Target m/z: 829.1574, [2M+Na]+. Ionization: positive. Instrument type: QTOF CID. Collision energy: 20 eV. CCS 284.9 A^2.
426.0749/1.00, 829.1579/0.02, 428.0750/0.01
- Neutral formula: C18H17N3O6S
